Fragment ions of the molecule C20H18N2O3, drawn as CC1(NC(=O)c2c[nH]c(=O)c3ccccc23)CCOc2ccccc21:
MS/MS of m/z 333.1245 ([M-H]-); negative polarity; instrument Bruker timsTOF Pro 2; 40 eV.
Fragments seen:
93.035 3 C6H5O-
134.061 9 C8H8NO-
143.038 4 C9H5NO-
144.045 100 C9H6NO-
169.041 3 C10H5N2O-
185.036 5 C10H5N2O2-
187.052 8 C10H7N2O2-
333.125 6 C20H17N2O3-
Ion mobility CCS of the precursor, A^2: 185.3
